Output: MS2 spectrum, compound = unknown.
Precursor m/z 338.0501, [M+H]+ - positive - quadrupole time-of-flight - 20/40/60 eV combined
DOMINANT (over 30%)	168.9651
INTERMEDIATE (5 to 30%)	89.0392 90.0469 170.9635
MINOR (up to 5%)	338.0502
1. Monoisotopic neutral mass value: 337.0426
2. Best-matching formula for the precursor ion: C14H17BrN3O2+
3. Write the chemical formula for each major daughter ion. 168.9651 C7H6Br+, 90.0469 C7H6+, 89.0392 C7H5+
4. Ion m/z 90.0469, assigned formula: C7H6+
5. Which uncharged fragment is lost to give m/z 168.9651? C7H11N3O2
6. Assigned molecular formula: C14H16BrN3O2
7. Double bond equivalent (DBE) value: 8
8. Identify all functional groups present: urea; benzene ring; aryl bromide
9. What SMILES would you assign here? Cc1noc(C)c1NC(=O)N(C)Cc1ccc(Br)cc1
